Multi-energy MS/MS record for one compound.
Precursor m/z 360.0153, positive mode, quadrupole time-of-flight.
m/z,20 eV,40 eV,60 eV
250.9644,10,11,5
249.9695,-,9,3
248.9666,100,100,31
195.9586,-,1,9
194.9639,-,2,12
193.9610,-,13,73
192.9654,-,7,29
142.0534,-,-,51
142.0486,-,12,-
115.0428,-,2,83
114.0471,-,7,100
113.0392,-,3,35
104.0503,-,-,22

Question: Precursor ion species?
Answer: [M+H]+
Question: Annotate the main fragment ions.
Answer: 248.9666 C10H6BrN2O+
Question: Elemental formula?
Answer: C16H11BrFN3O
Question: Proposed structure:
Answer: O=C(Nc1ccccc1F)c1[nH]nc(-c2ccccc2)c1Br
Question: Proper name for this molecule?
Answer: 4-bromo-N-(2-fluorophenyl)-3-phenyl-1H-pyrazole-5-carboxamide
